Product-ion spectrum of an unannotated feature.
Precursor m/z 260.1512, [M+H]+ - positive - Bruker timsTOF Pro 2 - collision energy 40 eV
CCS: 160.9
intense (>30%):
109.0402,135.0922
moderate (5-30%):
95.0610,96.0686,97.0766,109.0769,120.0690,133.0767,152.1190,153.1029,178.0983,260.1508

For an [M+H]+ ion, the uncharged species has mass 260.1512 - 1.0073 = 259.1439 Da.
A 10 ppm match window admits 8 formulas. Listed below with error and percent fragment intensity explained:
C10H18FN5O2 -2.0 ppm, 85%
C13H17N5O +2.4 ppm, 100%
C11H22N3O2P -4.0 ppm, 85%
C7H19F2N5O3 -6.5 ppm, 34%
Of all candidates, C13H17N5O explains the product ions best (+2.4 ppm, RDBE 8).
Taking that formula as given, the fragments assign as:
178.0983 C9H12N3O+, loss of C4H6N2
152.1190 C8H14N3+, loss of C5H4N2O
135.0922 C8H11N2+, loss of C5H7N3O
133.0767 C8H9N2+, loss of C5H9N3O
120.0690 C7H8N2+, loss of C6H10N3O
109.0769 C6H9N2+, loss of C7H9N3O
109.0402 C5H5N2O+, loss of C8H13N3
96.0686 C5H8N2+, loss of C8H10N3O
95.0610 C5H7N2+, loss of C8H11N3O
Proposed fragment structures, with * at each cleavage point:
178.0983 *C(=O)NC1CCc2nc(C)cn2C1
152.1190 *NC1CCc2nc(C)cn2C1
135.0922 *C1CCc2nc(C)cn2C1
133.0767 *C1CCc2nc(C)cn2C1
The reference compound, c1c(C)n[nH]c1C(=O)NC1CCc2nc(C)cn2C1, has the formula C13H17N5O.
